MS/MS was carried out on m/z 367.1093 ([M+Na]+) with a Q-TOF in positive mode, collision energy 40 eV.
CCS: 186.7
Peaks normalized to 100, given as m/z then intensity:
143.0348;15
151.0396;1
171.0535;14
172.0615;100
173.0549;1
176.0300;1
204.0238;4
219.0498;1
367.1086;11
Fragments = 172.0615 C8H9N2NaO+; 171.0535 C8H8N2NaO+; 143.0348 C7H6NNaO+
Formula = C18H20N2O3S
Rdbe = 10
Smiles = CN(c1ccccc1C(N)=O)S(=O)(=O)c1ccc2c(c1)CCCC2
Name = 2-(N-methyl-5,6,7,8-tetrahydronaphthalene-2-sulfonamido)benzamide
